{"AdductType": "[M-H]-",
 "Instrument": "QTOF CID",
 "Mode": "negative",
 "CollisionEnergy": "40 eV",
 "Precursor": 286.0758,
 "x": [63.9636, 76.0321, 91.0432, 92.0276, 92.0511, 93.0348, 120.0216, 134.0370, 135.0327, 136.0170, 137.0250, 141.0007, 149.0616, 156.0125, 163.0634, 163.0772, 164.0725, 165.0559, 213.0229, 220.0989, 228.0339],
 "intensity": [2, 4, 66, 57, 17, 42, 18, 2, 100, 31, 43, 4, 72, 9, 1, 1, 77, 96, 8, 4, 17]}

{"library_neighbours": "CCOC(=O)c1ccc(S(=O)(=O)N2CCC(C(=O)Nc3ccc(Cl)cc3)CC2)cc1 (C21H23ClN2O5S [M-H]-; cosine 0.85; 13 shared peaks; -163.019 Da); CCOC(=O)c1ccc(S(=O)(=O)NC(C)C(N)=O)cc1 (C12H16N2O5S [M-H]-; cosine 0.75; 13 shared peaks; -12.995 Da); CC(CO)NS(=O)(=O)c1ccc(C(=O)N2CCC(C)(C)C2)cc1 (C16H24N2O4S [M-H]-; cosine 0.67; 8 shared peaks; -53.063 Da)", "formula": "C12H17NO5S", "precursor_ion": "C12H16NO5S-", "groups": "ester; alcohol; sulfonamide; benzene ring", "smiles": "CCOC(=O)c1ccc(S(=O)(=O)NC(C)CO)cc1"}
